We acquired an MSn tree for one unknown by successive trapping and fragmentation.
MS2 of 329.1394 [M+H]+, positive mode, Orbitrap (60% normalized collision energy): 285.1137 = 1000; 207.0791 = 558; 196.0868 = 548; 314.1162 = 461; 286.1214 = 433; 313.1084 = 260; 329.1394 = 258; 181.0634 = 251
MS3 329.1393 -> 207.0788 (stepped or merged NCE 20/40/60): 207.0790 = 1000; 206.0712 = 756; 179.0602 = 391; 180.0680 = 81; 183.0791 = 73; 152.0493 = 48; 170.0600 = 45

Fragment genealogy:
C20H17N4O+ -(C7H8NO)-> C13H9N3+
1. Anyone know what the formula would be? C20H16N4O
2. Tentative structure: COc1cccc(Nc2cc(C)c(C#N)c3nc4ccccc4n23)c1
